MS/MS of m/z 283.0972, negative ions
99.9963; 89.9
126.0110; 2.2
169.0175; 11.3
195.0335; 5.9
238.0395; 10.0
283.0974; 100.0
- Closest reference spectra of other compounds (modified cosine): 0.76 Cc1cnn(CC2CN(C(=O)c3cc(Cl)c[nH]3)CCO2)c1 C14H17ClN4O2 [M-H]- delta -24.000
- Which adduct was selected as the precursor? [M-H]-
- Which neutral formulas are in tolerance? C12H17ClN4O2 (+1.7 ppm), C9H18ClFN4O3 (-2.4 ppm), C10H16N6O2S (-3.8 ppm), C10H22ClN2O3P (-4.2 ppm), C13H20N2OS2 (+9.8 ppm); 34 CHNOPSFCl formulas within 10 ppm
- Deduce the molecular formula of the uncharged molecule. C12H17ClN4O2
- Write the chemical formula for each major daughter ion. 238.0395 C10H9ClN3O2-, 195.0335 C9H8ClN2O-, 169.0175 C7H6ClN2O-, 99.9963 C4H3ClN-
- Elucidated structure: CN(C)C(=O)N1CCN(C(=O)c2cc(Cl)c[nH]2)CC1
- Instrument: Bruker timsTOF Pro 2
- Which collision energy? stepped 20/40/60 eV
- Collision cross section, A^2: 170.1
